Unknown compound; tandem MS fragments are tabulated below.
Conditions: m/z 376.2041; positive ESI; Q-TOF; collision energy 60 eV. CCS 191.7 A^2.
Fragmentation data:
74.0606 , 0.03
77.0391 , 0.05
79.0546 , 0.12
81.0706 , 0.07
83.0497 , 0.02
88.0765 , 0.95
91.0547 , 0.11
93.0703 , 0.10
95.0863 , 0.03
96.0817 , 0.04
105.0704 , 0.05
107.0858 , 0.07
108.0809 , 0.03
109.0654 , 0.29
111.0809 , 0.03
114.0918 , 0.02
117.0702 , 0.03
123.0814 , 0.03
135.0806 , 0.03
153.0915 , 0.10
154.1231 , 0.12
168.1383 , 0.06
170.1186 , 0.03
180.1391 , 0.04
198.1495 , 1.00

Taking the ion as [M+H]+, the neutral mass is 376.2041 - 1.0073 = 375.1968 Da.
Formula: C20H26FN3O3, +2.7 ppm, RDBE 9 (one of 61 candidates at 10 ppm).
Key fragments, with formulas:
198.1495 C11H20NO2+, loss of C9H7FN2O
154.1231 C9H16NO+, loss of C11H11FN2O2
153.0915 C9H13O2+, loss of C11H14FN3O
107.0858 C8H11+, loss of C12H16FN3O3
93.0703 C7H9+, loss of C13H18FN3O3
91.0547 C7H7+, loss of C13H20FN3O3
88.0765 C4H10NO+, loss of C16H17FN2O2
81.0706 C6H9+, loss of C14H18FN3O3
79.0546 C6H7+, loss of C14H20FN3O3
Structural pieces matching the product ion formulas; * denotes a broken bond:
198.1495 *CN1CC2(CCOCC2)CCC1CO
154.1231 *C1CCC2(CCOCC2)CN1*
153.0915 *C(CO)CCC1(*)CCOCC1
93.0703 *c1ccc(*)c(C)c1
Taken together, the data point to Cc1cc(-c2noc(CN3CC4(CCOCC4)CCC3CO)n2)ccc1F (C20H26FN3O3).
